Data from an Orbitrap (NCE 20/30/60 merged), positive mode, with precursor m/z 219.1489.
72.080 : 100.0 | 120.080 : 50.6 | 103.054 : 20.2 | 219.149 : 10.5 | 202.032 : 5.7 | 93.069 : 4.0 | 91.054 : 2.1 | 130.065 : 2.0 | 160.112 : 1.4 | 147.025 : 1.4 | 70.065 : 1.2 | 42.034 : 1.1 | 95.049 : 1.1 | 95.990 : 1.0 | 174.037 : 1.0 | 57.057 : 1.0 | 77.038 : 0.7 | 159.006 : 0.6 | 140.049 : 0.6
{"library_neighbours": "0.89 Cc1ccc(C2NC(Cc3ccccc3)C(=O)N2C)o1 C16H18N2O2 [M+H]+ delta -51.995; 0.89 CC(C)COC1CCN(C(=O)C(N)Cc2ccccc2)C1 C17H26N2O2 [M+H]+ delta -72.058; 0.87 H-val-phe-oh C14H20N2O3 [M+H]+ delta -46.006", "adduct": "[M+H]+", "neutral_mass": "218.1419", "candidate_formulas": "C13H18N2O (-1.3 ppm)", "formula": "C13H18N2O", "fragments": "120.080 C8H10N+, 103.054 C8H7+, 93.069 C7H9+, 72.080 C4H10N+", "smiles": "CN1C(=O)C(Cc2ccccc2)NC1(C)C", "name": "(5R)-(+)-2,2,3-Trimethyl-5-benzyl-4-imidazolidinone"}
